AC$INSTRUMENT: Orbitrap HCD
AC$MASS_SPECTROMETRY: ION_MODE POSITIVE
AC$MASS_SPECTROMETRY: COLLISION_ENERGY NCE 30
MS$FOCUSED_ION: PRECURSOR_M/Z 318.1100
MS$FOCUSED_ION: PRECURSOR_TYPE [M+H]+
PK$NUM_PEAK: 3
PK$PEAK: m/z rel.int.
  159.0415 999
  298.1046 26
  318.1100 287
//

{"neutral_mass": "317.1027", "formula": "C18H14F3NO", "rdbe": "11", "smiles": "Cc1cc(=O)n(Cc2cccc(C(F)(F)F)c2)c2ccccc12"}
